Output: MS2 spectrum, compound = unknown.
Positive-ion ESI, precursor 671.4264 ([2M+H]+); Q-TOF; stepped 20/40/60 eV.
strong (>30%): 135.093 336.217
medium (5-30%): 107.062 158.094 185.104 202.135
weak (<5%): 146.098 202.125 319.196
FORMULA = C20H25N5
SMILES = Cc1ccc(C)c(-n2ncc(NC(C)c3cc4n(n3)CCC4)c2C)c1
